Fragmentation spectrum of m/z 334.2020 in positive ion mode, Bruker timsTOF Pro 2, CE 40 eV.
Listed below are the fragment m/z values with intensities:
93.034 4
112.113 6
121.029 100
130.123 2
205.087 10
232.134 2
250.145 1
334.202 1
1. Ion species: [M+H]+
2. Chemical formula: C19H27NO4
3. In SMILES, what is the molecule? CC1(C)CN(C(=O)c2ccc(OC3CCOCC3)cc2)CCC1O
